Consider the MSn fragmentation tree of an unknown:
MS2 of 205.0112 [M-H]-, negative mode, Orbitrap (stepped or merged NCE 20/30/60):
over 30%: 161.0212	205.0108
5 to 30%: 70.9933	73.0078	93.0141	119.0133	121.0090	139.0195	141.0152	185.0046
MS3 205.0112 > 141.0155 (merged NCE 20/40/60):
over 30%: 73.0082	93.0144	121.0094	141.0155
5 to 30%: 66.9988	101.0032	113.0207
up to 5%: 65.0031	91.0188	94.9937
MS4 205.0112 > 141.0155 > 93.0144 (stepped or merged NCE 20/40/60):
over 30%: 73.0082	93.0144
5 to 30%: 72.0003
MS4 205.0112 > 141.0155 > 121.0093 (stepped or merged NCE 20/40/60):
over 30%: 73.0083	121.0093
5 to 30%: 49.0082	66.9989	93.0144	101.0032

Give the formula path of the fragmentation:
C8H4F3O3- -(CHFO2)-> C7H3F2O- -(CHFO)-> C6H2F-
C8H4F3O3- -(CHFO2)-> C7H3F2O- -(FH)-> C7H2FO-
- Anyone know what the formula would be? C8H5F3O3
- Structure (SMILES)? O=C(O)c1ccc(C(F)(F)F)c(O)c1
